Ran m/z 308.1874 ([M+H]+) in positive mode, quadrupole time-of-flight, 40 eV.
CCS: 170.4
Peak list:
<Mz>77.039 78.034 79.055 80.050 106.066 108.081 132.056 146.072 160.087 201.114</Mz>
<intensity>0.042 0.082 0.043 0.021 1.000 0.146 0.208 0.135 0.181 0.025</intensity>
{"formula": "C18H21N5", "smiles": "CC(c1cccnc1)N1CCCN(c2ncccc2C#N)CC1", "name": "2-{4-[1-(pyridin-3-yl)ethyl]-1,4-diazepan-1-yl}pyridine-3-carbonitrile"}
